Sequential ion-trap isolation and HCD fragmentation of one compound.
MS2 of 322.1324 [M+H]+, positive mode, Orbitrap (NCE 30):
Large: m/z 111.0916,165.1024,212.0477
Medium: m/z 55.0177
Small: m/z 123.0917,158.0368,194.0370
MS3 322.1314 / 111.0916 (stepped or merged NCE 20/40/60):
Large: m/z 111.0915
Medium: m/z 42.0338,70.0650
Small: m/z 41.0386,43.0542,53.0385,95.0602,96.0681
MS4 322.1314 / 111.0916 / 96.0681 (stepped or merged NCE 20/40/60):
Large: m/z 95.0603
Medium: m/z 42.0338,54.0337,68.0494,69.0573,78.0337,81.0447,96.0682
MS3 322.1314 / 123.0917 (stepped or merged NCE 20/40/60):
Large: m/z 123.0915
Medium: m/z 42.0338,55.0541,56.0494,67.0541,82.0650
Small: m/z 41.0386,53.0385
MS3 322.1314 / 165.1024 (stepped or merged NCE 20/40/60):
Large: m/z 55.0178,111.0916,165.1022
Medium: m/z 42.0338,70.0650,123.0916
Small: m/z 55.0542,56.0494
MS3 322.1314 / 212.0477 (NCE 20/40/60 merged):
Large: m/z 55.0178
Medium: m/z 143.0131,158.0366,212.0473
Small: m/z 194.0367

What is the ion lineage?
C16H21ClN3O2+, minus C10H10ClNO2 gives C6H11N2+, minus CH3 gives C5H8N2+
C16H21ClN3O2+, minus C9H10ClNO2 gives C7H11N2+
C16H21ClN3O2+, minus C7H8ClNO gives C9H13N2O+
C16H21ClN3O2+, minus C6H10N2 gives C10H11ClNO2+
Best-fit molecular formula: C16H20ClN3O2. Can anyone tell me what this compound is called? N-(5-chloro-2-methoxyphenyl)-3-(3,4,5-trimethyl-1H-pyrazol-1-yl)propanamide. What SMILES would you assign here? COc1ccc(Cl)cc1NC(=O)CCn1nc(C)c(C)c1C.
